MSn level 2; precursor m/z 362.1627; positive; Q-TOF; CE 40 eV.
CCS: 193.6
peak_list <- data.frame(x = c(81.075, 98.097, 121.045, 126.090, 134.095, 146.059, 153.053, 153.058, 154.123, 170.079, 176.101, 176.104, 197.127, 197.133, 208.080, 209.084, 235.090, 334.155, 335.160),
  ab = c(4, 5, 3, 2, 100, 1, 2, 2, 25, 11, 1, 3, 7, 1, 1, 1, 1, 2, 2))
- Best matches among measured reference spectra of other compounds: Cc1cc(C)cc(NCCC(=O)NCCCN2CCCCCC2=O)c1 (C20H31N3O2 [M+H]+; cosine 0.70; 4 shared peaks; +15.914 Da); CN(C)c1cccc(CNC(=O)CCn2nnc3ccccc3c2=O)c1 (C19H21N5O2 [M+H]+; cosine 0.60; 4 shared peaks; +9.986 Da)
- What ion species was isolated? [M+Na]+
- What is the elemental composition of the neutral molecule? C15H25N5O2S
- Assign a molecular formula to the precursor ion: C15H25N5NaO2S+
- What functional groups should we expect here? amide, thioether, piperidine
- Structure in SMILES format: CC1CCCC(C)N1C(=O)CSc1nnnn1C1CCOCC1
